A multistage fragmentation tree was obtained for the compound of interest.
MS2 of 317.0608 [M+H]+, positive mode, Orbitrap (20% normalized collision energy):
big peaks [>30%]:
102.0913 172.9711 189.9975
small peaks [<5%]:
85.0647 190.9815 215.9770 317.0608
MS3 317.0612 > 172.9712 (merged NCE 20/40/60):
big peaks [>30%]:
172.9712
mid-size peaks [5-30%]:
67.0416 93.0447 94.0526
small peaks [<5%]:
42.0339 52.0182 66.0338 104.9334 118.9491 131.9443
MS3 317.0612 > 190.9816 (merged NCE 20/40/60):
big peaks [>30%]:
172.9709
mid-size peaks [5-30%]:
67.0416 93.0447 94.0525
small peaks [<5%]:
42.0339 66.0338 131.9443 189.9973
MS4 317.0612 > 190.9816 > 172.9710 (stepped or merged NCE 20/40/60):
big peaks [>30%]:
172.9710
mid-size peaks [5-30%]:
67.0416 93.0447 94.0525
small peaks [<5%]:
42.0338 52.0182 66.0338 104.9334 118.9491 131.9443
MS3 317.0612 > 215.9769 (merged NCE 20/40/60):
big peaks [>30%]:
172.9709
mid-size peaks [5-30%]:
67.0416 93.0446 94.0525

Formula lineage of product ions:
C11H18BrN4O2+ -(C6H12N2O2)-> C5H6BrN2+
C11H18BrN4O2+ -(C5H11NO)-> C6H7BrN3O+
{"formula": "C11H17BrN4O2", "smiles": "O=C(NCc1nn(C)cc1Br)NC1CCCOC1"}
